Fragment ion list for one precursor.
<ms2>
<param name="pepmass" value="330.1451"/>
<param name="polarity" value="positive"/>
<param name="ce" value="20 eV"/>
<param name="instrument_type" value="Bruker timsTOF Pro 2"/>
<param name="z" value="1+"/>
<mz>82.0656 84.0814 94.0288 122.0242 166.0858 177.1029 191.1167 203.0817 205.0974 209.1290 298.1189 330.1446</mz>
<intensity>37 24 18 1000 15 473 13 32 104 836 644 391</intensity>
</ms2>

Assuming [M+H]+, what neutral mass results? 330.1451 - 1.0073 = 329.1378 Da.
Got 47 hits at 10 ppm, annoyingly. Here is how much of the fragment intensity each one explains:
C17H19N3O4 +0.8 ppm, 100%
C10H19N9O2S -1.3 ppm, 100%
C11H20N7O3P +3.9 ppm, 100%
C15H24NO5P -4.2 ppm, 100%
Candidate C17H19N3O4 preferred (+0.8 ppm, RDBE 10); candidates such as C10H19N9O2S achieve the same coverage only with more heteroatom kinds.
Explaining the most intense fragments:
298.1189 C16H16N3O3+, loss of methanol (CH4O)
209.1290 C11H17N2O2+, loss of C6H3NO2
205.0974 C11H13N2O2+, loss of C6H7NO2
203.0817 C11H11N2O2+, loss of C6H9NO2
177.1029 C10H13N2O+, loss of C7H7NO3
122.0242 C6H4NO2+, loss of C11H16N2O2
82.0656 C5H8N+, loss of C12H12N2O4
Product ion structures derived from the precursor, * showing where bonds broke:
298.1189 *C(=O)c1cccn1C1CCN(C(=O)c2ccc(O)nc2)CC1
209.1290 *N1CCC(n2cccc2C(=O)OC)CC1
205.0974 *C1CCN(C(=O)c2ccc(O)nc2)CC1
203.0817 *C1CCN(C(=O)c2ccc(O)nc2)CC1
The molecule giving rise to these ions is c1(O)ccc(C(=O)N2CCC(n3cccc3C(=O)OC)CC2)cn1 (C17H19N3O4).
